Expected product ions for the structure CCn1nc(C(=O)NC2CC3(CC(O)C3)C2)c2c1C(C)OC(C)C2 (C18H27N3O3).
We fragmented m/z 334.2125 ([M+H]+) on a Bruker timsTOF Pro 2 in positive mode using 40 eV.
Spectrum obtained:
77.0392:2 135.0555:17 163.0865:51 179.0813:3 207.0767:7 207.1128:100
CCS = 188.8
